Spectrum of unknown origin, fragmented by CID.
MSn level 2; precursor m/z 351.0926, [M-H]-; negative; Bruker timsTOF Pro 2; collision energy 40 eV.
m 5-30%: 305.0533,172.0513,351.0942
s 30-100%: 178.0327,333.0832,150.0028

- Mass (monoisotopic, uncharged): 352.0994
- What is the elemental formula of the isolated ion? C18H15N4O2S-
- MS2 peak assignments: 333.0832 C18H13N4OS-; 178.0327 C9H8NOS-; 172.0513 C9H6N3O-; 150.0028 C7H4NOS-
- Annotate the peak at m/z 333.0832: C18H13N4OS-
- Can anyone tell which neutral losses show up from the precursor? H2O (water) to 333.0832
- Which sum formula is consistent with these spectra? C18H16N4O2S
- What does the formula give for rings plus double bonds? 13
- What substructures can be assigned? amide; benzene ring; thiophene
- Structure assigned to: N-(3-carbamoyl-4,5,6,7-tetrahydro-1-benzothiophen-2-yl)quinoxaline-2-carboxamide
- Structural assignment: NC(=O)c1c(NC(=O)c2cnc3ccccc3n2)sc2c1CCCC2
